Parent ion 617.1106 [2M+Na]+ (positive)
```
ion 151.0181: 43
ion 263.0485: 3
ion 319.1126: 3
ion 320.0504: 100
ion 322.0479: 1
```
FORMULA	C12H15N3O2S2
SMILES	CSc1c[nH]nc1NS(=O)(=O)c1ccc(C)c(C)c1
INSTRUMENT	Bruker timsTOF Pro 2
COLLISION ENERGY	40 eV
CCS	289.6
